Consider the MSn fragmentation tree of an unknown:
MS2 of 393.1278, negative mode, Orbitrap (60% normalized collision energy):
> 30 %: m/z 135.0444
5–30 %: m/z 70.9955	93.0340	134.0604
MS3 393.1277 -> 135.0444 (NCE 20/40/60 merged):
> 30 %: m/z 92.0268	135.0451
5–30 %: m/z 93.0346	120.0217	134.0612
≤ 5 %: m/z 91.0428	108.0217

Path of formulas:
C22H21N2O3S- -(C14H14N2OS)-> C8H7O2-
{"adduct": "[M-H]-", "formula": "C22H22N2O3S", "smiles": "CC(=O)c1ccc(OCC(=O)NCc2sc(-c3ccccc3C)nc2C)cc1"}
